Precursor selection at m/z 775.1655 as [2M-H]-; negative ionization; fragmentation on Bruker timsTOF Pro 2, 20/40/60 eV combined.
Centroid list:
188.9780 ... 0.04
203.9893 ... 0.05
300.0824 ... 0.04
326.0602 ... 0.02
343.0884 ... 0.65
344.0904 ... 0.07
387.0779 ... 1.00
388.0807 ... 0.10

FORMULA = C16H21ClN2O5S
GROUPS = carboxylic acid, amide, sulfonamide, benzene ring, aryl chloride
SMILES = Cc1c(C(=O)O)cc(Cl)cc1S(=O)(=O)N1CCCC(CC(N)=O)CC1
